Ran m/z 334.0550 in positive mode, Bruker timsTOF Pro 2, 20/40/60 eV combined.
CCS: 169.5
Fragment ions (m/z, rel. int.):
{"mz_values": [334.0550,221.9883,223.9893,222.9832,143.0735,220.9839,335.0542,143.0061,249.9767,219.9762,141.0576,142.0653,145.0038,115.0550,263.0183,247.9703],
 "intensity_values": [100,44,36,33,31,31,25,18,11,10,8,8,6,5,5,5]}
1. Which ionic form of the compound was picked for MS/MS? [M+H]+
2. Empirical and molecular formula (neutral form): C15H16BrN3O
3. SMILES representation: Cc1cc(C(=O)N2CCC(N)C2)c2cc(Br)ccc2n1
